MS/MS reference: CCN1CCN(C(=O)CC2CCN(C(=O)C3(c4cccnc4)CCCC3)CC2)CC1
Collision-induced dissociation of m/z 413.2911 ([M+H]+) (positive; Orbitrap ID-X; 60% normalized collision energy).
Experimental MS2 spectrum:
strong (>30%): 92.0492 146.0962
medium (5-30%): 82.0649 115.1227 118.0649 126.0911
weak (<5%): 65.0383 117.0571 131.0727 144.0806
